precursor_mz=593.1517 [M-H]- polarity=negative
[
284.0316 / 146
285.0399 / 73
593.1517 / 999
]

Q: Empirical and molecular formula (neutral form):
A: C27H30O15
Q: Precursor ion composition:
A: C27H29O15-
Q: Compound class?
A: Phenylpropanoids and polyketides / Flavonoids
Q: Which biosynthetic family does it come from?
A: Shikimates and Phenylpropanoids / Flavonoids / Flavonols
Q: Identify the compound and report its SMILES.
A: c1cc(O)ccc1-c1oc2cc(O)cc(O)c2c(=O)c1OC1OC(C)C(O)C(O)C1OC1OC(CO)C(O)C(O)C1O
Q: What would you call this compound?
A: Kaempferol-3-O-glucosyl(1-2)rhamnoside
Q: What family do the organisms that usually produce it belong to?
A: Ginkgoaceae
Q: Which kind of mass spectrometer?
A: Orbitrap ID-X
Q: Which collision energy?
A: 20% (normalized)
